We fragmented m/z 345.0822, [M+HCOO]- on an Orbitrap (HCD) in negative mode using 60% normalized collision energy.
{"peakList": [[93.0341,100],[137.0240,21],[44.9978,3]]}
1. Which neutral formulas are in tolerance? C13H16O8 (-1.7 ppm), C9H21ClN4OS2 (-1.8 ppm), C12H19F3OS2 (+3.5 ppm), C14H20O3S2 (-4.6 ppm); 24 CHNOPSFCl formulas within 5 ppm
2. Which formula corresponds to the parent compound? C13H16O8
3. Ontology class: Carbohydrates and carbohydrate conjugates
4. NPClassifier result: Shikimates and Phenylpropanoids > Phenolic acids (C6-C1) > Simple phenolic acids
5. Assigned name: 4-(beta-D-glucosyloxy)benzoic acid
6. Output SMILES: O=C(O)c1ccc(OC2OC(CO)C(O)C(O)C2O)cc1
